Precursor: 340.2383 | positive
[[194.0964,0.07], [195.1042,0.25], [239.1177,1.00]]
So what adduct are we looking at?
[M+H]+
Formulas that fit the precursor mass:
C21H29N3O (-0.1 ppm), C13H33N5O3S (+1.8 ppm), C19H34NO2P (-5.0 ppm); 8 CHNOPSFCl formulas within 5 ppm
Formula:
C21H29N3O
Interpreted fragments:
239.1177 C15H15N2O+, 195.1042 C14H13N+, 194.0964 C14H12N+
Elucidated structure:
CC(C)N(CCC(C(N)=O)(c1ccccc1)c1ccccn1)C(C)C
Name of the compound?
disopyramide
Instrument:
Orbitrap ID-X
CE:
NCE 30%
